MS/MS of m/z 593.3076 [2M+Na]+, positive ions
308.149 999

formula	C15H19N5O
fragments	308.149 C15H19N5NaO+
instrument	Bruker timsTOF Pro 2
collision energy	20 eV
ccs	252.5
